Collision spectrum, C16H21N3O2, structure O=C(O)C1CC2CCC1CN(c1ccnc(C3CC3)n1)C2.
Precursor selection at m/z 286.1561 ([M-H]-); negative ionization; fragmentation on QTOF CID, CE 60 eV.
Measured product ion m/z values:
91.0305:739 92.0266:365 119.0480:42 119.0609:296 132.0562:46 133.0768:242 134.0715:1000 148.0885:974
CCS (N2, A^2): 176.8
